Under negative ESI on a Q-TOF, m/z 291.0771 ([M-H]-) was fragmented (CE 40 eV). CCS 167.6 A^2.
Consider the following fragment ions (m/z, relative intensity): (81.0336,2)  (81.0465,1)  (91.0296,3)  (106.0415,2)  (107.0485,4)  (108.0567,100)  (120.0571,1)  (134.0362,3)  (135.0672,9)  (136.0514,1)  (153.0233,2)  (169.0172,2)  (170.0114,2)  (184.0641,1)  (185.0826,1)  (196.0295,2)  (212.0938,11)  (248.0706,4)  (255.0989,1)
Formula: C12H13ClN6O
Smiles: NC(=O)c1cnc(N2CCC(c3nnc[nH]3)C2)c(Cl)c1
